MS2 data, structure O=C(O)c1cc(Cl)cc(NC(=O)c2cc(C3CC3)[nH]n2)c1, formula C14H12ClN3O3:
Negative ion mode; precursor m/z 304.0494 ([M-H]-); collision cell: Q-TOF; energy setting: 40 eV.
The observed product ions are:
224.083:100[C13H10N3O-] 90.035:40[C6H4N-] 157.041:17 173.072:17 107.062:15[C6H7N2-] 155.049:13 183.044:12 181.078:4 102.035:4 129.047:4 114.035:4 132.057:3[C7H6N3-] 197.072:3 150.067:2[C7H8N3O-]
